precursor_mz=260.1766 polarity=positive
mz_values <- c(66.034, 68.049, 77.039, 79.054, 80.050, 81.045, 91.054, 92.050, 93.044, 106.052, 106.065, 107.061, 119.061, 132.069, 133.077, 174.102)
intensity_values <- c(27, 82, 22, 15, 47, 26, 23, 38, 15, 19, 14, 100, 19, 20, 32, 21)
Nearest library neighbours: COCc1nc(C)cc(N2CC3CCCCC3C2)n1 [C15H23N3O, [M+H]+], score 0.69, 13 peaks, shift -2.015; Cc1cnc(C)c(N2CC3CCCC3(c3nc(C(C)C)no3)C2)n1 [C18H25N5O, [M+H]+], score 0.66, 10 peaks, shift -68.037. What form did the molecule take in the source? [M+H]+. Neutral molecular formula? C15H21N3O. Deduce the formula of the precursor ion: C15H22N3O+. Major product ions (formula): 133.077 C8H9N2+, 107.061 C6H7N2+, 92.050 C6H6N+, 91.054 C7H7+, 80.050 C5H6N+, 77.039 C6H5+, 68.049 C4H6N+, 66.034 C4H4N+. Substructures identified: methoxy, pyrrolidine, pyrimidine. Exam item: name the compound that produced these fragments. 2-[2-(methoxymethyl)-6-methylpyrimidin-4-yl]-2,3,3a,4,7,7a-hexahydro-1H-isoindole. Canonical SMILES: COCc1nc(C)cc(N2CC3CC=CCC3C2)n1. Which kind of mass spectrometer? Bruker timsTOF Pro 2. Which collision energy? 60 eV. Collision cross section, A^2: 163.4.
